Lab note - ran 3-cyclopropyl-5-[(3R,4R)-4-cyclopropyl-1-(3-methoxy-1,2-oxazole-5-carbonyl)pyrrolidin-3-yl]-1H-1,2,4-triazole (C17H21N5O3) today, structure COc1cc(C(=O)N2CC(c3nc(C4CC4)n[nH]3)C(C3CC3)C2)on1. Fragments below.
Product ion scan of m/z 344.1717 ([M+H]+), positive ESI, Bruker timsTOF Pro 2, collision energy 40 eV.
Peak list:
98.0242 [14]
110.0720 [28]
122.0718 [11]
123.0792 [14]
126.0192 [100]
136.0873 [24]
148.0878 [23]
160.0875 [25]
161.0893 [12]
173.0940 [8]
174.1025 [36]
176.1167 [10]
186.1031 [13]
187.1091 [16]
188.1179 [16]
189.1180 [29]
190.1346 [70]
202.1346 [43]
203.1334 [8]
235.1080 [9]
